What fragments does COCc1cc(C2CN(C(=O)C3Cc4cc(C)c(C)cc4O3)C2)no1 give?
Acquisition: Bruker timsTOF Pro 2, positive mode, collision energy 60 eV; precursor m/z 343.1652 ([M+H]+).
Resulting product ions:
(77.040,0.045) (C6H5+),
(79.055,0.028) (C6H7+),
(91.055,0.343) (C7H7+),
(93.071,0.037) (C7H9+),
(103.055,0.075) (C8H7+),
(104.063,0.076) (C8H8+),
(115.055,0.056) (C9H7+),
(116.063,0.024) (C9H8+),
(117.071,0.104) (C9H9+),
(119.087,1.000) (C9H11+),
(132.058,0.041) (C9H8O+),
(140.071,0.035) (C7H10NO2+),
(147.081,0.071) (C10H11O+)
Ion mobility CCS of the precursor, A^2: 190.3
